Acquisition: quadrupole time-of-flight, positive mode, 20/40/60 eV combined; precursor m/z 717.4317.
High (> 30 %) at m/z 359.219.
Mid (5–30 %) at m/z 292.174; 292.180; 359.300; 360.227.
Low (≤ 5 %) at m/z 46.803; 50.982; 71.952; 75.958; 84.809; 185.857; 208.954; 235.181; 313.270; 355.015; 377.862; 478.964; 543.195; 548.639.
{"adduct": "[2M+H]+", "neutral_mass": "358.2117", "precursor_ion": "C36H53N12O4+", "fragments": "359.219 C18H27N6O2+", "formula": "C18H26N6O2", "rdbe": "9", "groups": "amide, tertiary amine, pyrrolidine, pyrimidine", "smiles": "n1(CCCC(=O)N2CCC(N(C)Cc3cc(=O)[nH]c(N)n3)C2)cccc1"}
